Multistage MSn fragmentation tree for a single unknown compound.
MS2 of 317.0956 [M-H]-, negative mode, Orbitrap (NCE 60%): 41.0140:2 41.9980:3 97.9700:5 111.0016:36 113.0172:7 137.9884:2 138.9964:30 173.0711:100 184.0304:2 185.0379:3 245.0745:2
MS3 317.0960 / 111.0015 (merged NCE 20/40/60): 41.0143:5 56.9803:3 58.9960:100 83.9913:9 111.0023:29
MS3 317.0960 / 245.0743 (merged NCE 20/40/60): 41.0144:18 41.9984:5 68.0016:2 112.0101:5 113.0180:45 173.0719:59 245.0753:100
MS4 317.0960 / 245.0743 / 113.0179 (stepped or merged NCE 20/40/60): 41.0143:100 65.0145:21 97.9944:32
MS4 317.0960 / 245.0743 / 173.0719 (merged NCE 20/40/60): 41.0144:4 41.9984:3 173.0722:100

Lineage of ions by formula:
C16H17N2O3S-, minus C12H14O3 gives C4H3N2S-
C16H17N2O3S-, minus C3H4O2 gives C13H13N2OS-, minus C9H8O gives C4H5N2S-
FORMULA: C16H18N2O3S
SMILES: CCOC(=O)c1sc(NC(=O)CCc2ccccc2)nc1C
NAME: ethyl 4-methyl-2-[(3-phenylpropanoyl)amino]-1,3-thiazole-5-carboxylate
